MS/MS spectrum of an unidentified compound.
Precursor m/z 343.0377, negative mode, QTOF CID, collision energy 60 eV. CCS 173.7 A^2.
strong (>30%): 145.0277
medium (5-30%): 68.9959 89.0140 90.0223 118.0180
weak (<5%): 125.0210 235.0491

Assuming [M-H]-, what neutral mass results? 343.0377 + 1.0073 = 344.0450 Da.
Elemental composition C14H11F3N2O3S (+2.1 ppm, RDBE 9), picked from 137 formulas within 10 ppm.
Identify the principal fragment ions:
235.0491 C12H6F3N2-, loss of C2H4O3S
145.0277 C7H4F3-, loss of C7H6N2O3S
125.0210 C7H3F2-, loss of C7H7FN2O3S
90.0223 C5H2N2-, loss of C9H8F3O3S
89.0140 C5HN2-, loss of C9H9F3O3S
68.9959 CF3-, loss of C13H10N2O3S
For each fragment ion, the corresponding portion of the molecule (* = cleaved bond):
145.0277 *c1ccccc1C(F)(F)F
90.0223 *Nc1ccc(*)nc1
89.0140 *Nc1ccc(*)nc1
68.9959 *C(F)(F)F
The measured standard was N-(6-methanesulfonylpyridin-3-yl)-2-(trifluoromethyl)benzamide (C14H11F3N2O3S), SMILES CS(=O)(=O)c1ccc(NC(=O)c2ccccc2C(F)(F)F)cn1.
